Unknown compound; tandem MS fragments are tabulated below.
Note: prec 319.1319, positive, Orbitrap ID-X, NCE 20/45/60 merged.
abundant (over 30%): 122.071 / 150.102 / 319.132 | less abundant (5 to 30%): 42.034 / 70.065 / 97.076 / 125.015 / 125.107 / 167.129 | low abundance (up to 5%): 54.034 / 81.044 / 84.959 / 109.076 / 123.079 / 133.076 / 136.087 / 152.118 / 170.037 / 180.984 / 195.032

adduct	[M+H]+
neutral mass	318.1247
fragments	167.129 C8H15N4+; 150.102 C8H12N3+; 125.107 C7H13N2+; 125.015 C7H6Cl+; 122.071 C6H8N3+; 97.076 C5H9N2+; 42.034 C2H4N+
formula	C16H19ClN4O
smiles	CCn1nc(C)c(C=NNC(=O)Cc2ccc(Cl)cc2)c1C
